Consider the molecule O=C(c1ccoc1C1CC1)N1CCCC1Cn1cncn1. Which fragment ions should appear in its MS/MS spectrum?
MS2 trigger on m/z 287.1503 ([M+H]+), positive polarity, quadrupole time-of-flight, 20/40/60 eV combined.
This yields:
218.119: 100
135.044: 39
107.050: 34
77.039: 28
79.055: 19
